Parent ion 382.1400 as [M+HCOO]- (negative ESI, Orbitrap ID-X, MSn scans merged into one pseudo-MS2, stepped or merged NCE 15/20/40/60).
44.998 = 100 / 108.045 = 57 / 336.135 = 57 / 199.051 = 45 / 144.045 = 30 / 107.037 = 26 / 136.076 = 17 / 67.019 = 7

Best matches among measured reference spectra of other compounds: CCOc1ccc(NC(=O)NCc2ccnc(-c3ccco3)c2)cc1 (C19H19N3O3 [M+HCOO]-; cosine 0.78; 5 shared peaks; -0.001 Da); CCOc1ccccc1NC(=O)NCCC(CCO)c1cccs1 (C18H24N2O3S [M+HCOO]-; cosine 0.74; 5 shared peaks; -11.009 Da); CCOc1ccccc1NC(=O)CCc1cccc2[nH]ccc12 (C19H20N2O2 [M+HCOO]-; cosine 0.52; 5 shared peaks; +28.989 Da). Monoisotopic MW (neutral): 337.1426. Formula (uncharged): C19H19N3O3. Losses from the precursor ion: CH2O2 (formic acid from the adduct) to 336.135. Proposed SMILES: c1ccc(-c2ccc(CNC(=O)Nc3ccccc3OCC)cn2)o1.
